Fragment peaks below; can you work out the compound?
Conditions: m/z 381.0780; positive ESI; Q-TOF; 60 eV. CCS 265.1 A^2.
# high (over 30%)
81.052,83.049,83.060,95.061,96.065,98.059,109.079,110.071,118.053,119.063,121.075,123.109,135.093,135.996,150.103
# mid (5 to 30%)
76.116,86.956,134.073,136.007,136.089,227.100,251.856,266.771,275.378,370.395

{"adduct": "[M+H]+", "neutral_mass": "380.0710", "precursor_ion": "C16H18ClN4O3S+", "fragments": "150.103 C8H12N3+; 135.996 C7H3ClN+; 118.053 C7H6N2+; 95.061 C5H7N2+; 83.049 C5H7O+", "formula": "C16H17ClN4O3S", "rdbe": "10", "groups": "nitrile; sulfonamide; benzene ring; pyrazole; aryl chloride", "smiles": "Cn1cc(C2OCCCC2NS(=O)(=O)c2ccc(Cl)cc2C#N)cn1"}
